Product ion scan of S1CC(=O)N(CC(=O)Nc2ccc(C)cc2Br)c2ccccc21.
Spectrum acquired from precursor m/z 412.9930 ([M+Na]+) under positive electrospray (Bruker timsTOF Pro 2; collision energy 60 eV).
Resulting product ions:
110.024	27
111.029	15
117.057	41
118.054	4
150.038	100
178.066	4
178.070	8
183.087	8
228.992	10
230.984	5
230.996	5
